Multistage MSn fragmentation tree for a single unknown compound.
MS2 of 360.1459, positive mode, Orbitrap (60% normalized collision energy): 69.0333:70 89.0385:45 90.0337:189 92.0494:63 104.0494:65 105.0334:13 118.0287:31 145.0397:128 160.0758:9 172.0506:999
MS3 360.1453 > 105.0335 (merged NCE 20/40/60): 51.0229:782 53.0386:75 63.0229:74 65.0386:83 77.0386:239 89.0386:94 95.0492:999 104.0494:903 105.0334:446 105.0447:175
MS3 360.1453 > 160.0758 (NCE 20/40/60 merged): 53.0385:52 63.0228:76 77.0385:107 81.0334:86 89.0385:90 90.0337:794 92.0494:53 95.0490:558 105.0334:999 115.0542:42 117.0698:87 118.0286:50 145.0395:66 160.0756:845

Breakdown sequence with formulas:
C20H18N5O2+ -(C13H13N5O)-> C7H5O+
C20H18N5O2+ -(C10H8N4O)-> C10H10NO+
ADDUCT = [M+H]+
FORMULA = C20H17N5O2
SMILES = O=C(NCCc1coc(-c2ccccc2)n1)c1ccccc1-n1cncn1
